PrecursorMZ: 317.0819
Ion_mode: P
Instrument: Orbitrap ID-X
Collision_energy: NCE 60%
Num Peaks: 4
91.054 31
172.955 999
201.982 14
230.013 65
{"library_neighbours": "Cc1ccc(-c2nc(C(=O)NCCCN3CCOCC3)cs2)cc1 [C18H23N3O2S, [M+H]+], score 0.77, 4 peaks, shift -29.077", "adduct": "[M+H]+", "formula": "C14H18Cl2N2O2", "precursor_ion": "C14H19Cl2N2O2+", "fragments": "230.013 C10H10Cl2NO+; 172.955 C7H3Cl2O+", "smiles": "O=C(NCCCN1CCOCC1)c1cc(Cl)ccc1Cl"}
